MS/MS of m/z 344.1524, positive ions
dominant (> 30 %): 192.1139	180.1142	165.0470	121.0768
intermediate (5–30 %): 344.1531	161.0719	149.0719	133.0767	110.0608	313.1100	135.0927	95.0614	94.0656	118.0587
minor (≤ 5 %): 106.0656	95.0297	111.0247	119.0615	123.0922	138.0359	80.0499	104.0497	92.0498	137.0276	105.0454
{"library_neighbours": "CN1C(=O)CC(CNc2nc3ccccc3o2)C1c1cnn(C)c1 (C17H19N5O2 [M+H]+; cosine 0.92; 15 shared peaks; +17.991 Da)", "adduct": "[M+H]+", "candidate_formulas": "C17H18FN5O2 (+2.0 ppm), C17H27ClNO2P (-4.9 ppm), C10H23F2N7S2 (+7.8 ppm); 51 CHNOPSFCl formulas within 10 ppm", "formula": "C17H18FN5O2", "fragments": "313.1100 C16H14FN4O2+, 165.0470 C8H6FN2O+, 123.0922 C7H11N2+, 106.0656 C7H8N+, 94.0656 C6H8N+", "neutral_losses": "CH5N (methylamine) to 313.1100", "smiles": "CN1C(=O)CC(CNc2nc3cc(F)ccc3o2)C1c1cnn(C)c1", "instrument": "Bruker timsTOF Pro 2", "collision_energy": "stepped 20/40/60 eV", "ccs": "181.3"}
